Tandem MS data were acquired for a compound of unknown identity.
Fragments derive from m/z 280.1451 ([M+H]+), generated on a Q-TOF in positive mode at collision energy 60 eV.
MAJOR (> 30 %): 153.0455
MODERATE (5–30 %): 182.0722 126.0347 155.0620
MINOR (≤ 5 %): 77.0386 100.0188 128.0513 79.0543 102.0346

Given [M+H]+, one obtains M = 280.1451 - 1.0073 = 279.1378 Da.
Accurate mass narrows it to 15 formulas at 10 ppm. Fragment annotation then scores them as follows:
C17H17N3O +2.4 ppm, 100%
C15H22NO2P -3.6 ppm, 91%
C7H15F2N9O +3.8 ppm, 98%
C9H21N5O3S +4.7 ppm, 86%
Of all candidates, C17H17N3O explains the product ions best (+2.4 ppm, RDBE 11).
Formulas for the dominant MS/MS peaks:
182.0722 C11H8N3+, loss of C6H10O
155.0620 C10H7N2+, loss of C7H11NO
153.0455 C10H5N2+, loss of C7H13NO
126.0347 C9H4N+, loss of C8H14N2O
Which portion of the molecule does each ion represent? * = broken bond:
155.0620 *c1cc(C#N)c2ccccc2n1
153.0455 *c1cc(C#N)c2ccccc2n1
126.0347 *c1cc(*)c2ccccc2n1
Taken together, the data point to C1CC2(CCOC2)CN1c1cc(C#N)c2ccccc2n1 (C17H17N3O).
